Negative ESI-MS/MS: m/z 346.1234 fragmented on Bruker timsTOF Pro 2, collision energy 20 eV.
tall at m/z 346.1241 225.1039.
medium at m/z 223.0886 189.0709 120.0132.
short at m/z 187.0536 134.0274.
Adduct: [M-H]-
Formula: C17H21N3O3S
Precursor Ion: C17H20N3O3S-
Fragments: 225.1039 C14H13N2O-, 120.0132 C3H6NO2S-
Smiles: O=c1[nH]c2ccccc2cc1CN1CCC(S(=O)(=O)NC2CC2)C1
